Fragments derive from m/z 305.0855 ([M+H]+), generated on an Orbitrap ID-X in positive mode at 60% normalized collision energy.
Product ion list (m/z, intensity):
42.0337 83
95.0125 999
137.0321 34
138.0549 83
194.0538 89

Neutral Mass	304.0783
Formula	C11H11F3N4O3
Smiles	Cn1c(C(F)(F)F)nn(CCNC(=O)c2ccco2)c1=O
